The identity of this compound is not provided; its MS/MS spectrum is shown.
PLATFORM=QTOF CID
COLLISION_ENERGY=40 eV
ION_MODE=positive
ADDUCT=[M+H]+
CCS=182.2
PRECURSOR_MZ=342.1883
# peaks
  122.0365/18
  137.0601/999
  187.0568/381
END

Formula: C18H25F2NO3
Smiles: COc1cc(CN2CCOC3(CCCCC3)C2)ccc1OC(F)F
